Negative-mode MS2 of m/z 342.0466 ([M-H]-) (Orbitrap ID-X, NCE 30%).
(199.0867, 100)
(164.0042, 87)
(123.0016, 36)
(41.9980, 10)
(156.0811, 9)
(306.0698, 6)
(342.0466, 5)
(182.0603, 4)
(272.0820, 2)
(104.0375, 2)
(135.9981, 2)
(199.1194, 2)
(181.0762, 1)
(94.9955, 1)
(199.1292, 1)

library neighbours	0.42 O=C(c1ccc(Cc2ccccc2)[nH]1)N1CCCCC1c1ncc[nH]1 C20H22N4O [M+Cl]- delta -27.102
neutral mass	343.0546
formula	C17H14ClN3OS
fragments	306.0698 C17H12N3OS-; 199.0867 C12H11N2O-; 156.0811 C11H10N-; 123.0016 C5H3N2S-; 41.9980 CNO-
neutral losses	ClH (hydrogen chloride) to 306.0698
smiles	s1c(Cl)ccc1C=NNC(=O)CNc1cccc2ccccc12
